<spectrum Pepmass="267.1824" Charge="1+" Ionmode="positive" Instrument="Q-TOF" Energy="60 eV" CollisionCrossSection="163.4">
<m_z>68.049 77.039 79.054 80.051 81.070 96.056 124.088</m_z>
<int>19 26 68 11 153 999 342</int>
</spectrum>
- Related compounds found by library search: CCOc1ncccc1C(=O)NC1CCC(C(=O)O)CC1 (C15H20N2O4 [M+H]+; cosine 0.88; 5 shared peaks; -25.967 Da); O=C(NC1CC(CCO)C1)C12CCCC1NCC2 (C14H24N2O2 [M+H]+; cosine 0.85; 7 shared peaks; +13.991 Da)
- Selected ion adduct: [M+H]+
- Determine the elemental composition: C13H22N4O2
- Report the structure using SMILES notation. CCn1nc(C)c(CNC(=O)C(C)(O)C2CCC2)n1
- Exam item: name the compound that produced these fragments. 2-cyclobutyl-N-[(2-ethyl-5-methyl-2H-1,2,3-triazol-4-yl)methyl]-2-hydroxypropanamide
